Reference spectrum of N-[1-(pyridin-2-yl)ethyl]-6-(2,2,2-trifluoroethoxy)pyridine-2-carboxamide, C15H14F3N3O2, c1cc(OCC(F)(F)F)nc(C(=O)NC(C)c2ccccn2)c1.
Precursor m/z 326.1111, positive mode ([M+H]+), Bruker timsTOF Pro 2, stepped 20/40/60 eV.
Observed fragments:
#, m/z, Relative, Ion
1, 106.0660, 100, 
2, 326.1120, 81, C15H15F3N3O2+
3, 176.0325, 23, C7H5F3NO+
4, 78.0346, 15, 
5, 93.0216, 11, 
6, 221.0539, 9, C8H8F3N2O2+
7, 204.0275, 6, C8H5F3NO2+
8, 308.1018, 4, C15H13F3N3O+
